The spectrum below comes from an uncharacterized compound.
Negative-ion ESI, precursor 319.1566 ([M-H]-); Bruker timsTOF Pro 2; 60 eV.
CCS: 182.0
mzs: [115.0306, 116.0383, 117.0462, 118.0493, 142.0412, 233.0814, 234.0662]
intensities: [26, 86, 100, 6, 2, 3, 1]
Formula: C19H20N4O
Smiles: O=C(Nc1ccccc1N1CCCCC1)c1ccc2[nH]cnc2c1
Name: N-[2-(piperidin-1-yl)phenyl]-1H-1,3-benzodiazole-5-carboxamide
